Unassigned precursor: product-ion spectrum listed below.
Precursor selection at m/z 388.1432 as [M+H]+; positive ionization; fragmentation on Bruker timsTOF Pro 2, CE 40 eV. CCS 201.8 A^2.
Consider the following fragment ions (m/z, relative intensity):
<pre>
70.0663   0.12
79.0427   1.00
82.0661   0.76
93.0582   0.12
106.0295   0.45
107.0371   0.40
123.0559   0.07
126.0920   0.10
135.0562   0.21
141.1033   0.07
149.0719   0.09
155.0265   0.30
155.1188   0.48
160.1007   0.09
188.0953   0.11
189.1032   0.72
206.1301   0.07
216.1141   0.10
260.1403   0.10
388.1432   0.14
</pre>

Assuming [M+H]+, subtracting the adduct gives 388.1432 - 1.0073 = 387.1359 Da for the neutral.
Mass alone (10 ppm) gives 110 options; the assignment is C20H22ClN3O3, error +2.5 ppm, RDBE 11.
MS2 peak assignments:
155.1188 C8H15N2O+, loss of C12H8ClNO2
155.0265 C8H8ClO+, loss of C12H15N3O2
106.0295 C6H4NO+, loss of C14H19ClN2O2
82.0661 C5H8N+, loss of C15H15ClN2O3
79.0427 C5H5N+, loss of C15H18ClN2O3
The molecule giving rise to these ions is CC(Oc1ccccc1Cl)C(=O)NC1CCN(C(=O)c2ccncc2)CC1 (C20H22ClN3O3).
